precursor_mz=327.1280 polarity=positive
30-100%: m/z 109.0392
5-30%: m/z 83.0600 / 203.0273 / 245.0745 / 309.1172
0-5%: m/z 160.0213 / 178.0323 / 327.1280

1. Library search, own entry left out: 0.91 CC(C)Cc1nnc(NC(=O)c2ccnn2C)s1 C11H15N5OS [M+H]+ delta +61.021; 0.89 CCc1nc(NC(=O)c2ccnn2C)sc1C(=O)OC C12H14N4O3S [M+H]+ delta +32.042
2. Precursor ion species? [M+H]+
3. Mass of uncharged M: 326.1201
4. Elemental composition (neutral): C17H18N4OS
5. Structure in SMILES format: CC(C)c1ccc(-c2csc(NC(=O)c3ccnn3C)n2)cc1
6. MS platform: Orbitrap ID-X
7. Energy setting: NCE 45
